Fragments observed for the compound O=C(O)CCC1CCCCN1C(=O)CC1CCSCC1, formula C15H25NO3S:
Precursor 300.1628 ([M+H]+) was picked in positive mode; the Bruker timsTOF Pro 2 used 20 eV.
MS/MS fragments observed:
99.0269 <13> C5H7S+; 115.0580 <10> C6H11S+; 140.1075 <42> C8H14NO+; 143.0531 <100> C7H11OS+; 158.1180 <74> C8H16NO2+; 300.1633 <26> C15H26NO3S+
Collision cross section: 173.0
